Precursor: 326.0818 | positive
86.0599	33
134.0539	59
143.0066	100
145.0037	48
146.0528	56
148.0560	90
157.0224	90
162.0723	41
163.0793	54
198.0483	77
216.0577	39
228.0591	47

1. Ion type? [M+H]+
2. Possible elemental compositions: C13H13ClFN5O2 (+1.1 ppm), C15H13F2NO5 (-5.1 ppm), C13H22Cl2NO2P (-6.1 ppm), C10H17ClFN5O2S (-9.3 ppm); 75 CHNOPSFCl formulas within 10 ppm
3. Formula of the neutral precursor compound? C13H13ClFN5O2
4. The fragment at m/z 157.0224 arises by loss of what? C5H7N5O2
5. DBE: 9
6. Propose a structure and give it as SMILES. O=C(Cn1cnnn1)N1CCOC(c2ccc(F)c(Cl)c2)C1
7. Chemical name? 1-[2-(3-chloro-4-fluorophenyl)morpholin-4-yl]-2-(1H-1,2,3,4-tetrazol-1-yl)ethan-1-one
8. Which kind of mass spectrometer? Bruker timsTOF Pro 2
9. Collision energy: 40 eV
10. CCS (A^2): 174.9
